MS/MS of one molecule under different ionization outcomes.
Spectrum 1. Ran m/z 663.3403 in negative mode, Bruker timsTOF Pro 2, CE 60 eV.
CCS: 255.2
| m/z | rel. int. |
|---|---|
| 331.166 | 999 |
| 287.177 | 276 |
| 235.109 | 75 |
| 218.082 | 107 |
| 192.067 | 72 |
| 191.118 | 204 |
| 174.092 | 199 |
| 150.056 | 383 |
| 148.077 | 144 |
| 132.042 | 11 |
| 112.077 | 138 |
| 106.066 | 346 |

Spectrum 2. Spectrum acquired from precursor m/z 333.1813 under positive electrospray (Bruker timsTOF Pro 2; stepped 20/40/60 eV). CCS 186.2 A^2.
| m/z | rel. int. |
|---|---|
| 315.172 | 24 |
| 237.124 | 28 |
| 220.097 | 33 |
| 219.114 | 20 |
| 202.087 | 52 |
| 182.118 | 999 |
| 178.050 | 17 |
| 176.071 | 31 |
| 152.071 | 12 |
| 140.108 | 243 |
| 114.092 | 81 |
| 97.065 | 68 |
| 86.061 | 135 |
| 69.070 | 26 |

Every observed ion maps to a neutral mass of 332.1738 from 663.3403 as [2M-H]-; 332.1740 from 333.1813 as [M+H]+.
formula	C18H24N2O4
fragments	from the [2M-H]- precursor, 331.166 C18H23N2O4-, 287.177 C17H23N2O2-, 191.118 C11H15N2O-, 150.056 C8H8NO2-, 106.066 C7H8N-
smiles	Cc1ccc(C(=O)O)cc1NC(=O)CC(C)NC(=O)C1CCCC1
